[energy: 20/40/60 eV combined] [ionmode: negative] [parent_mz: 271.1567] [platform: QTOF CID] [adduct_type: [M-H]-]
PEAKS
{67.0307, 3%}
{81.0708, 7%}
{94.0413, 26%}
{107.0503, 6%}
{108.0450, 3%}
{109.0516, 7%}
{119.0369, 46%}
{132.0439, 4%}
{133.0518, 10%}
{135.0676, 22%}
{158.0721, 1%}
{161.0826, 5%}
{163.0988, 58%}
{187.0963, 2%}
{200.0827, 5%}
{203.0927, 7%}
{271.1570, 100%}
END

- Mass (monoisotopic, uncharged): 272.1637
- Looking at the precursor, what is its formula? C15H19N4O-
- Peak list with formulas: 163.0988 C8H11N4-, 135.0676 C6H7N4-, 133.0518 C6H5N4-, 119.0369 C5H3N4-, 94.0413 C4H4N3-
- Anyone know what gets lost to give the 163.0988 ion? C7H8O
- Provide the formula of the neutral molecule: C15H20N4O
- Report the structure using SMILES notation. C#CCCCCC(=O)Nc1cncnc1N1CCCC1
